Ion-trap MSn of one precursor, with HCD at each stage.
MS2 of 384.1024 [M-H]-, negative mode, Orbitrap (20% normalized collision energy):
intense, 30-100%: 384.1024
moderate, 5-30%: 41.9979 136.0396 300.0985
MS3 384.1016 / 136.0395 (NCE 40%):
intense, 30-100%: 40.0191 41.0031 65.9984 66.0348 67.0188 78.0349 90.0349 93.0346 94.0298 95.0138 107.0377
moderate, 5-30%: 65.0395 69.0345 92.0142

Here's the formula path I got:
C19H18N3O4S-, minus C12H12N2O2S gives C7H6NO2-
formula	C19H19N3O4S
smiles	O=C(NC1CC2CC1N(C(=O)Nc1ccc3c(c1)OCO3)C2)c1cccs1
